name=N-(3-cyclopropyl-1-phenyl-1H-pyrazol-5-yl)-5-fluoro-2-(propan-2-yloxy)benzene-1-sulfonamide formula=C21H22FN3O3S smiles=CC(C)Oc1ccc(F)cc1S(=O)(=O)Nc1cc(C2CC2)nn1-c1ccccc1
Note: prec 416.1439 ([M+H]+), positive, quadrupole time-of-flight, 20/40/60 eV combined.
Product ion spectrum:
80.050  3
106.065  6
119.061  4
131.061  4
132.070  3
133.076  4
145.076  4
157.074  4
159.087  5
171.090  4
172.089  3
173.098  3
181.076  3
183.088  2
184.087  3
198.103  33
200.119  100
374.097  36
376.097  3
416.145  55
CCS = 194.7
